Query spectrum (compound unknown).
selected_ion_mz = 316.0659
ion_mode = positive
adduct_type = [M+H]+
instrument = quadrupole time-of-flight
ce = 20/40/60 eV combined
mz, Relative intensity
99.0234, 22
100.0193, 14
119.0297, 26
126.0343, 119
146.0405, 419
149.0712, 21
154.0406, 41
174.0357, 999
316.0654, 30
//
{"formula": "C16H11ClFN3O", "smiles": "c1(Cl)ccc(N(C)C(=O)c2cc(F)cc3cccnc23)nc1"}
